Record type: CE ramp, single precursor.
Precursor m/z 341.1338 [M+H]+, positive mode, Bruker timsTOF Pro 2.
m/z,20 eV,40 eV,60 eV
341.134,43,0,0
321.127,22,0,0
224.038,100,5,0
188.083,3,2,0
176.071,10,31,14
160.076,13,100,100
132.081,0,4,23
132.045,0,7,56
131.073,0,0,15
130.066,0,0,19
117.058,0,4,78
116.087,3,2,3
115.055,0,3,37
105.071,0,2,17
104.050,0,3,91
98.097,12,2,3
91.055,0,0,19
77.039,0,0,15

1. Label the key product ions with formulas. 321.127 C16H21N2O3S+, 224.038 C10H10NO3S+, 132.081 C9H10N+, 131.073 C9H9N+, 130.066 C9H8N+, 115.055 C9H7+, 104.050 C7H6N+, 98.097 C6H12N+
2. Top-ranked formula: C16H21FN2O3S
3. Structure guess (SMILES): C1CCN(S(=O)(=O)c2ccc(N3CCCC3=O)cc2)CC1(C)F
